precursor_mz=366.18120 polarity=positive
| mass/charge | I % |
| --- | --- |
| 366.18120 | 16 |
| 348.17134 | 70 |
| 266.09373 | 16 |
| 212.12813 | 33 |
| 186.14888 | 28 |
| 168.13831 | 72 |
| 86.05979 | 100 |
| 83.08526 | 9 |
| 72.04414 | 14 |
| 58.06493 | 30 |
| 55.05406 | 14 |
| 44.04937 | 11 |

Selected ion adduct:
[M+H]+
Formula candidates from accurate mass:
C13H25ClFN7O2 (-0.8 ppm), C18H27ClF3NO (+1.6 ppm), C18H24FN3O4 (-3.2 ppm), C10H26ClF2N7O3 (-4.0 ppm); 28 CHNOPSFCl formulas within 5 ppm
Identify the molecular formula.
C18H24FN3O4
Determine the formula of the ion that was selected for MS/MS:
C18H25FN3O4+
Please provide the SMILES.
NC(=O)c1cc(NC(=O)N2CCOCC2C2CCCCC2O)ccc1F
Instrument:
Orbitrap ID-X
CE:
NCE 15/20/60 merged
